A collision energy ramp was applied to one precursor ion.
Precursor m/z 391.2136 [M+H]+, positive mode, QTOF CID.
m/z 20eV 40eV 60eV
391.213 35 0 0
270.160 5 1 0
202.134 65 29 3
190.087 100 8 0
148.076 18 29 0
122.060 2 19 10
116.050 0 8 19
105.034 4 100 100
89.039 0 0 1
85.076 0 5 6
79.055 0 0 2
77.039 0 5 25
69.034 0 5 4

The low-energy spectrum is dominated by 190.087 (C11H12NO2+), the high-energy spectrum by 105.034 (C7H5O+).
FRAGMENTS	202.134 C12H16N3+; 190.087 C11H12NO2+; 148.076 C9H10NO+; 122.060 C7H8NO+; 116.050 C8H6N+; 105.034 C7H5O+; 77.039 C6H5+
FORMULA	C23H26N4O2
SMILES	c1cc(C#N)ccc1CN1CCN(C(=O)CC(C)NC(=O)c2ccccc2)CC1
